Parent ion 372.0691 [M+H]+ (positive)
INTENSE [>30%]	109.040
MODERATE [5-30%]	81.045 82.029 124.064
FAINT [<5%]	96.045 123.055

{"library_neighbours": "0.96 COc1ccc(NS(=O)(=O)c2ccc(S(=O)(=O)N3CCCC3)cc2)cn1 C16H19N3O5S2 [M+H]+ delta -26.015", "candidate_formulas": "C14H17N3O5S2 (+2.3 ppm), C23H6FN5 (+3.0 ppm), C8H15F5N5O2PS (+3.8 ppm), C7H15ClF4N7O2P (-8.4 ppm); 150 CHNOPSFCl formulas within 10 ppm", "formula": "C14H17N3O5S2", "fragments": "124.064 C6H8N2O+, 123.055 C6H7N2O+, 109.040 C5H5N2O+, 96.045 C5H6NO+, 81.045 C4H5N2+", "name": "N3-(6-methoxypyridin-3-yl)-N1,N1-dimethylbenzene-1,3-disulfonamide", "smiles": "COc1ccc(NS(=O)(=O)c2cccc(S(=O)(=O)N(C)C)c2)cn1", "instrument": "Bruker timsTOF Pro 2", "collision_energy": "60 eV", "ccs": "173.7"}
